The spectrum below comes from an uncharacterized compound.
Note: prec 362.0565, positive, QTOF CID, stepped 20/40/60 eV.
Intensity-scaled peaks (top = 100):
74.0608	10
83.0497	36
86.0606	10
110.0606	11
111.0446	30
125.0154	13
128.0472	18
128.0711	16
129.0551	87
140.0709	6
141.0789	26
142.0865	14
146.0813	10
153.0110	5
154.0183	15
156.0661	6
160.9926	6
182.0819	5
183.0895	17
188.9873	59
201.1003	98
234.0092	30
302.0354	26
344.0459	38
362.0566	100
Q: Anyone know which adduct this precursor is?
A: [M+H]+
Q: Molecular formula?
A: C15H17Cl2NO5
Q: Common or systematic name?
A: 2-{3-[2-(2,4-dichlorophenoxy)propanamido]oxolan-3-yl}acetic acid
Q: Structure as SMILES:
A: CC(Oc1ccc(Cl)cc1Cl)C(=O)NC1(CC(=O)O)CCOC1
